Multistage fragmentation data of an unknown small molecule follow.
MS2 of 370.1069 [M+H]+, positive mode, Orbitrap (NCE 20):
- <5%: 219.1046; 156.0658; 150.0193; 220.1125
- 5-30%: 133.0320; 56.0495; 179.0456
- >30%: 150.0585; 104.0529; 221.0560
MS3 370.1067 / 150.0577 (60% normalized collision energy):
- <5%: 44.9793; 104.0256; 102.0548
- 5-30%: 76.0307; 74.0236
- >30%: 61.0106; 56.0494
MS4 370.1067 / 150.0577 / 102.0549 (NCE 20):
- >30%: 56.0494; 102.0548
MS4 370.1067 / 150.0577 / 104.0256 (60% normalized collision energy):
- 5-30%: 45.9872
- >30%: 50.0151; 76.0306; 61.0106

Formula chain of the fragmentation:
C15H20N3O6S+, minus C10H8N2O4 gives C5H12NO2S+, minus CH4S gives C4H8NO2+
Formula	C15H19N3O6S
Smiles	c1cc([N+](=O)[O-])ccc1C(=O)NCCC(=O)NC(CCSC)C(=O)O
